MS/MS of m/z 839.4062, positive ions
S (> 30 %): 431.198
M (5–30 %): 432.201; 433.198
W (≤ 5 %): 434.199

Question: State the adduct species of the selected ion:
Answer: [2M+Na]+
Question: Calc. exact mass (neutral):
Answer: 408.2083
Question: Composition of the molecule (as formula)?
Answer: C21H32N2O4S
Question: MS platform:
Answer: Bruker timsTOF Pro 2
Question: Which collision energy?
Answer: 20/40/60 eV combined
Question: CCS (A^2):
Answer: 285.6
